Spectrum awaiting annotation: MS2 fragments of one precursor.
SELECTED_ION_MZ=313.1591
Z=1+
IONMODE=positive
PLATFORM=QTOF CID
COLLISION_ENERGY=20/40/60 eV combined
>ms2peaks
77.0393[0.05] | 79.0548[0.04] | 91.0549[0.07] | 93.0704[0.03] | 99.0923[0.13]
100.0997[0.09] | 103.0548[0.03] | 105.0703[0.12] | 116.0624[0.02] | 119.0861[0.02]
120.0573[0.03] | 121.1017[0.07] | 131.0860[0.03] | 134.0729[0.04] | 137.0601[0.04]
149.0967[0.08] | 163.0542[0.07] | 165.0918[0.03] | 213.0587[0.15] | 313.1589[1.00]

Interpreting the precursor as [M+H]+ gives M = 313.1591 - 1.0073, i.e. 312.1518 Da.
35 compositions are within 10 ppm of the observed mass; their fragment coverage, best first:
C15H24N2O3S +3.4 ppm, 87%
C13H18F2N6O +2.6 ppm, 84%
C12H20N6O4 -8.9 ppm, 67%
On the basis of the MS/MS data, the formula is C15H24N2O3S (+3.4 ppm; 5 rings and double bonds).
Fragment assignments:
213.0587 C10H13O3S+, loss of C5H12N2
149.0967 C10H13O+, loss of C5H12N2O2S
105.0703 C8H9+, loss of C7H16N2O3S
100.0997 C5H12N2+, loss of C10H13O3S
99.0923 C5H11N2+, loss of C10H14O3S
Substructure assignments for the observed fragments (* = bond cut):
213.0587 *S(=O)(=O)c1ccc(OCC)c(C)c1C
149.0967 *c1ccc(OCC)c(C)c1C
105.0703 *c1ccc(*)c(C)c1C
100.0997 *N1CCN(C)CC1
All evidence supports C15H24N2O3S with the connectivity c1(C)c(S(=O)(=O)N2CCN(C)CC2)ccc(OCC)c1C.
